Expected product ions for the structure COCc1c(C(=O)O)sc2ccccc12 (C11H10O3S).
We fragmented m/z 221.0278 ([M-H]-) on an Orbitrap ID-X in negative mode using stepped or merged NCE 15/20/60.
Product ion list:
strong (>30%): 177.037
medium (5-30%): 147.027 101.040
weak (<5%): 221.027 159.027 146.020
